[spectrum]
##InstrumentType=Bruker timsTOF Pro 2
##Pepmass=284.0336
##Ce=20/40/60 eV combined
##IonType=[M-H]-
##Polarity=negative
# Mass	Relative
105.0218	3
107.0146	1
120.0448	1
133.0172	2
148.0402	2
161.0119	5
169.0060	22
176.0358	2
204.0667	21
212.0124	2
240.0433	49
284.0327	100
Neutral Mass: 285.0404
Precursor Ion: C12H11ClNO5-
Formula: C12H12ClNO5
Rdbe: 7
Smiles: CC(NC(=O)c1cc(Cl)c2c(c1)OCCO2)C(=O)O
Name: (2S)-2-[(8-chloro-2,3-dihydro-1,4-benzodioxin-6-yl)formamido]propanoic acid
